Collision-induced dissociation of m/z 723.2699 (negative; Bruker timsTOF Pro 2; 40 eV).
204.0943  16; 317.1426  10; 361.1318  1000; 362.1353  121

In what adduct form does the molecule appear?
[2M-H]-
Based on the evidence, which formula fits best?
C17H19FN4O4
Annotate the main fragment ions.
361.1318 C17H18FN4O4-
Substructure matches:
carboxylic acid; amide; benzene ring; morpholine; aryl fluoride
Inferred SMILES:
CCCc1nc(C(=O)N2CCOC(C(=O)O)C2)nn1-c1ccccc1F
